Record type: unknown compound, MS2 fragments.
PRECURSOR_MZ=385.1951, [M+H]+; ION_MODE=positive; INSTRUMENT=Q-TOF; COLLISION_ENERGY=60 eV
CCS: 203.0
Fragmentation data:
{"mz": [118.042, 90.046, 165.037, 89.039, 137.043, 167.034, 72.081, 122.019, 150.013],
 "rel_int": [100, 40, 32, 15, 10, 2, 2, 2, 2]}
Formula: C22H28N2O2S
Smiles: COc1ccc(C(CNC(=O)c2ccc(CSC)cc2)N2CCCC2)cc1
